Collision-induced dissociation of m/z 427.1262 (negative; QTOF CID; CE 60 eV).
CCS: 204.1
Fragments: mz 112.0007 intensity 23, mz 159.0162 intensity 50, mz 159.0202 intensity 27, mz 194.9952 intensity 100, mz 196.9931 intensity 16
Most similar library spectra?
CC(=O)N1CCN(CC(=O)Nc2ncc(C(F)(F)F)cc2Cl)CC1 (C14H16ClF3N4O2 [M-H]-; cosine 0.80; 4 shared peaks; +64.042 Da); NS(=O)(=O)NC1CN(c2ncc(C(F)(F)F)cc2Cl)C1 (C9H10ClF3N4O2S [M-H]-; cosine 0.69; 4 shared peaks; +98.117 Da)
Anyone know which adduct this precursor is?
[M-H]-
Enter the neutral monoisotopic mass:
428.1339
Formulas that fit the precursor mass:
C18H20ClF3N6O (-1.0 ppm), C11H27Cl2FN6O6 (-4.3 ppm), C19H20F4N4OS (+9.5 ppm); 238 CHNOPSFCl formulas within 10 ppm
Proposed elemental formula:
C18H20ClF3N6O
Identify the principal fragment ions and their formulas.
194.9952 C6H3ClF3N2-; 159.0162 C6H2F3N2-
SMILES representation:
O=C(NCc1nnc2n1CCC2)C1CCN(c2ncc(C(F)(F)F)cc2Cl)CC1
